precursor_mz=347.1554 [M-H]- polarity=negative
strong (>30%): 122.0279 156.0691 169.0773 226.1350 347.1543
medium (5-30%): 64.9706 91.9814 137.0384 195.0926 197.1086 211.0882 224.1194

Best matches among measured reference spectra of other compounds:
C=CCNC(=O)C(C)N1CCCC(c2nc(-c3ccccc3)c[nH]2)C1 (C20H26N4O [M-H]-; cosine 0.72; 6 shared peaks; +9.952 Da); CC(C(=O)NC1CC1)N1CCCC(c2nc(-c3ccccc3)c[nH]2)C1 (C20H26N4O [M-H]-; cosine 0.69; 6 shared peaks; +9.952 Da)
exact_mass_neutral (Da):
348.1620
Candidate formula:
C17H24N4O2S
SMILES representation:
CCN(C)S(=O)(=O)N1CCCC(c2nc(-c3ccccc3)c[nH]2)C1
Instrument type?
Bruker timsTOF Pro 2
Which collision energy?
40 eV
CCS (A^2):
178.8
